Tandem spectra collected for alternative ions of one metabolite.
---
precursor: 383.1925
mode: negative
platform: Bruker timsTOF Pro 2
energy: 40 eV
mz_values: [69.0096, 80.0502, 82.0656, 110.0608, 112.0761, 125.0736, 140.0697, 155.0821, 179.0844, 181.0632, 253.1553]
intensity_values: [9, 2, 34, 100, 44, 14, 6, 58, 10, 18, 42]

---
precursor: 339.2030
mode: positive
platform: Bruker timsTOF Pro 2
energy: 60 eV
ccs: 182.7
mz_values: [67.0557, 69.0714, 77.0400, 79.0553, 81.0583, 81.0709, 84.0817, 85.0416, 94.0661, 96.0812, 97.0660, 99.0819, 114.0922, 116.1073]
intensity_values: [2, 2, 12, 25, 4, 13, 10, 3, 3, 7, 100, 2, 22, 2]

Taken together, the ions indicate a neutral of 338.1943 from 383.1925 as [M+HCOO]-, 338.1957 from 339.2030 as [M+H]+.
{"formula": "C16H26N4O4", "fragments": "from the [M+HCOO]- precursor, 253.1553 C13H21N2O3-, 155.0821 C7H11N2O2-, 112.0761 C6H10NO-, 110.0608 C6H8NO-, 82.0656 C5H8N-", "smiles": "Cc1noc(C(NC(=O)NCC2CCCCO2)C2CCOCC2)n1"}
